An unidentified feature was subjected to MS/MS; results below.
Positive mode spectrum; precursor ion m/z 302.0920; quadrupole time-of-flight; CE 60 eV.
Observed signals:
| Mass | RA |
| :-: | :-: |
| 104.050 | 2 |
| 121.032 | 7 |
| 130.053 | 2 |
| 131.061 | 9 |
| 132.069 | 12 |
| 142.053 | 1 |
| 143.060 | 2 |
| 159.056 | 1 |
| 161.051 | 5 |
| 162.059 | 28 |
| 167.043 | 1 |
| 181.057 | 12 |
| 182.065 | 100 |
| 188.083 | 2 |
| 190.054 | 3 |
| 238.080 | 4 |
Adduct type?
[M+H]+
Q: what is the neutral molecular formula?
C13H11F4N3O
Output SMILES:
Cn1c(C(F)F)nc2cc(C(=O)N3CC(F)(F)C3)ccc21
